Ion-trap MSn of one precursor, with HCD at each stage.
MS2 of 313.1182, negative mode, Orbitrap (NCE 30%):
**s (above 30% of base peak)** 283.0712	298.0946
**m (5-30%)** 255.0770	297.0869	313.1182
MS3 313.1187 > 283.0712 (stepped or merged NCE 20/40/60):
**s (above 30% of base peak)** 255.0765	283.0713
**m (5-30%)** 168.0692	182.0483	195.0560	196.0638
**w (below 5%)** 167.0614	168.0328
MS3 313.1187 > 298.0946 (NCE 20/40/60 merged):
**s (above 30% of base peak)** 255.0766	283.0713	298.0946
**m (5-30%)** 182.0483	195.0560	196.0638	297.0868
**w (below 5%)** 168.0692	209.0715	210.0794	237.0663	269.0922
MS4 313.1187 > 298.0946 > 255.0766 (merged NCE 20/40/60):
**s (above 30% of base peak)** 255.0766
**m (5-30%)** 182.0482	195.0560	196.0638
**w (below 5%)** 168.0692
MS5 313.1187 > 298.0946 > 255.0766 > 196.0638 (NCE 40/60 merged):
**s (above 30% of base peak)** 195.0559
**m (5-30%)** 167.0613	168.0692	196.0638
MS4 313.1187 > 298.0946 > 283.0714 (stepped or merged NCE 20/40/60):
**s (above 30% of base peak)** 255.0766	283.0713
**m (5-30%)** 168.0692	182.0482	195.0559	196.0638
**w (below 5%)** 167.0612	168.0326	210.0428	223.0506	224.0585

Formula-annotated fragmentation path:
C17H17N2O4- -(C2H6)-> C15H11N2O4-
C17H17N2O4- -(CH3)-> C16H14N2O4- -(C2H3O)-> C14H11N2O3- -(C2H3O2)-> C12H8N2O-
C17H17N2O4- -(CH3)-> C16H14N2O4- -(CH3)-> C15H11N2O4-
1. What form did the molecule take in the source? [M-H]-
2. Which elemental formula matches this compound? C17H18N2O4
3. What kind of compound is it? Indoles and derivatives / Pyridoindoles
4. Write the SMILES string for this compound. CCc1c(C(=O)OC)ncc2[nH]c3cc(OC)c(OC)cc3c12
5. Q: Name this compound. DMCM
